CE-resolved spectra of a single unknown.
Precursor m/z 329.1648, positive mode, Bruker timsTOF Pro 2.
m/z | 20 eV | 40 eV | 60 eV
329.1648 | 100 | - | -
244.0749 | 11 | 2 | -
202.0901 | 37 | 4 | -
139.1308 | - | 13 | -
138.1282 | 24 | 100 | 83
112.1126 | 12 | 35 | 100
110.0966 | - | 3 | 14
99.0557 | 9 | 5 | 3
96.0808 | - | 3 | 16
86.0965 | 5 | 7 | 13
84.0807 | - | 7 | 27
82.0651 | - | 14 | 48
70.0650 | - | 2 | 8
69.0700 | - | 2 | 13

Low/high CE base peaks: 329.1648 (C14H25N4O3S+) / 112.1126 (C7H14N+).
1. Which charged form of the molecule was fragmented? [M+H]+
2. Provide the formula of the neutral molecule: C14H24N4O3S
3. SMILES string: CCc1noc(CNC2CS(=O)(=O)CC2N2CCCCC2)n1
4. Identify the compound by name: 3-{[(3-ethyl-1,2,4-oxadiazol-5-yl)methyl]amino}-4-(piperidin-1-yl)-1lambda6-thiolane-1,1-dione
